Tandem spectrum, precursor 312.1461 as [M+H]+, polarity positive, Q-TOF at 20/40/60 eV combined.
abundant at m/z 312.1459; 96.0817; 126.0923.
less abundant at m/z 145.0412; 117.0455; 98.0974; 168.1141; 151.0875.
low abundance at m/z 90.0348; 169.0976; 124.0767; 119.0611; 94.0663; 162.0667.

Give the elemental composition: C16H17N5O2
Annotated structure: c1nc2cc(-c3nc(C4CN5CCCC5CO4)no3)ccc2[nH]1
Compound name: 5-{3-[(3R,8aS)-hexahydro-1H-pyrrolo[2,1-c][1,4]oxazin-3-yl]-1,2,4-oxadiazol-5-yl}-1H-1,3-benzodiazole
